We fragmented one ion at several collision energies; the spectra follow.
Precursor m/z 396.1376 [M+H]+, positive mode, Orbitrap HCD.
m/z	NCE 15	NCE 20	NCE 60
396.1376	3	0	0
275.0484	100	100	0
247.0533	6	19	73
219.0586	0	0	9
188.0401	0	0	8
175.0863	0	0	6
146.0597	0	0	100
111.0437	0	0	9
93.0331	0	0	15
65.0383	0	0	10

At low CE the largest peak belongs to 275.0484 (C13H11N2O3S+); by high CE, 146.0597 (C9H8NO+) is largest.
Q: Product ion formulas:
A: 275.0484 C13H11N2O3S+, 247.0533 C12H11N2O2S+, 146.0597 C9H8NO+, 93.0331 C6H5O+
Q: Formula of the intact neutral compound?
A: C21H21N3O3S
Q: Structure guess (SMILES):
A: c1cn(-c2ccccc2OC)c(=O)c(SCC(=O)Nc2cc(C)ccc2C)n1
